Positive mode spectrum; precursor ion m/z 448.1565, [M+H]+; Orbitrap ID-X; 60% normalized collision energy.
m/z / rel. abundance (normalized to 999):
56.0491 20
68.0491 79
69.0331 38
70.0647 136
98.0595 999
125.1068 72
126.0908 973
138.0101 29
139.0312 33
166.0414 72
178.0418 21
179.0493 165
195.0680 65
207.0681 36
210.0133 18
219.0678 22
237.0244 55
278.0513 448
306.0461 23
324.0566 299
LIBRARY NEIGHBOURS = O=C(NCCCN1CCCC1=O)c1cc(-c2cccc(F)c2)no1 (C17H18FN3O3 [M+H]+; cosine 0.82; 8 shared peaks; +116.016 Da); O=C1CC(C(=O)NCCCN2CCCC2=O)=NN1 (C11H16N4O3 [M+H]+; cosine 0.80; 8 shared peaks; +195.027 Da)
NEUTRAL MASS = 447.1496
FORMULA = C21H26ClN5O2S
GROUPS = amide; lactam; aniline nitrogen; benzene ring; piperazine; thiazole; aryl chloride
SMILES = O=C(NCCCN1CCCC1=O)c1csc(N2CCN(c3ccc(Cl)cc3)CC2)n1
